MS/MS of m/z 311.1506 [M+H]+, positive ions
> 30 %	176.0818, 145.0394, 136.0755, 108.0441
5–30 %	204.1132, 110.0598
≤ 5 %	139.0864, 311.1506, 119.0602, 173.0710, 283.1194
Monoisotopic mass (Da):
310.1430
Elemental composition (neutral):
C17H18N4O2
Which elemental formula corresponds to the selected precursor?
C17H19N4O2+
Which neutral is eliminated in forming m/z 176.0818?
C8H9NO
Number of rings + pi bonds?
11
Compound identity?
N-[(2-ETHOXYPYRIDIN-3-YL)METHYL]-N-METHYL-1H-1,3-BENZODIAZOLE-5-CARBOXAMIDE
Structure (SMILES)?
CCOc1ncccc1CN(C)C(=O)c1ccc2nc[nH]c2c1
MS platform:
Orbitrap ID-X
Which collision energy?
NCE 30%
